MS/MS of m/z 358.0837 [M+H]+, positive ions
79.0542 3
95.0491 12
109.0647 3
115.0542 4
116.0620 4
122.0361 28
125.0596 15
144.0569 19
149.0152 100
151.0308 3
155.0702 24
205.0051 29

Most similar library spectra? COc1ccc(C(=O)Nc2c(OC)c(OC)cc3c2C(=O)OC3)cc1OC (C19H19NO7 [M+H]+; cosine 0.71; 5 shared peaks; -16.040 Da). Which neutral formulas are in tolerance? C19H16ClNO4 (-1.0 ppm), C15H14F3N3O2S (+1.5 ppm), C14H16ClF4NO3 (+2.6 ppm); 56 CHNOPSFCl formulas within 5 ppm. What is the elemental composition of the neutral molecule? C19H16ClNO4. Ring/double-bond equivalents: 12. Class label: Benzenoids > Benzene and substituted derivatives > Anilides. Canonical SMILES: COc1cc(NC(=O)c2ccc(-c3ccc(Cl)cc3)o2)cc(OC)c1. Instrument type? Orbitrap ID-X. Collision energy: NCE 60.
